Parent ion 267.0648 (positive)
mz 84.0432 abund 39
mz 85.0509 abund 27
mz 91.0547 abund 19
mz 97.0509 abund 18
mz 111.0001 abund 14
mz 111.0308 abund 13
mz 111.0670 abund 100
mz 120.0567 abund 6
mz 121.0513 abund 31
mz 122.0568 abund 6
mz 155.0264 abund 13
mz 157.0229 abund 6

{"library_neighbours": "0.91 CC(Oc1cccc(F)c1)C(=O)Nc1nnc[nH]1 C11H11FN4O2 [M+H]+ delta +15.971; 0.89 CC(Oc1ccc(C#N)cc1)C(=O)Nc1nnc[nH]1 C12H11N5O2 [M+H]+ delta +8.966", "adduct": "[M+H]+", "neutral_mass": "266.0571", "formula": "C11H11ClN4O2", "precursor_ion": "C11H12ClN4O2+", "fragments": "155.0264 C8H8ClO+, 121.0513 C5H5N4+, 111.0670 C4H7N4+, 111.0308 C3H3N4O+, 111.0001 C6H4Cl+, 97.0509 C3H5N4+, 91.0547 C7H7+, 85.0509 C2H5N4+", "smiles": "c1(NC(=O)C(C)Oc2cccc(Cl)c2)nnc[nH]1", "instrument": "Bruker timsTOF Pro 2", "collision_energy": "40 eV", "ccs": "166.1"}
